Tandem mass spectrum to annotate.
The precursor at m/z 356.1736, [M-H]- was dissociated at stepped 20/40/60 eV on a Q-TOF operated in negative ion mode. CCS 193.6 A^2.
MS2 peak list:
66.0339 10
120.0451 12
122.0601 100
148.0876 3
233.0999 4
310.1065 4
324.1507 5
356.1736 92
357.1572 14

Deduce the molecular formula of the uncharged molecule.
C18H23N5O3
Write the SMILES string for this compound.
COC1CC(c2nc(C3CC3)n[nH]2)N(C(=O)c2noc3c2CCCC3)C1
